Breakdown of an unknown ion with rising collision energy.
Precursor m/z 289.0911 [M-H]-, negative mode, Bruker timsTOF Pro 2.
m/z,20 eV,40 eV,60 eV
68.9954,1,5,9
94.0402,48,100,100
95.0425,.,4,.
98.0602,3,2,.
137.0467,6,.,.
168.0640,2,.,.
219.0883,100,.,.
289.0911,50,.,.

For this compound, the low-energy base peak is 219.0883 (C10H11N4O2-) and the high-energy base peak is 94.0402 (C4H4N3-).
fragments: 219.0883 C10H11N4O2-, 94.0402 C4H4N3-
formula: C11H13F3N4O2
smiles: O=C(Nc1ccncn1)N1CCC(O)(C(F)(F)F)CC1
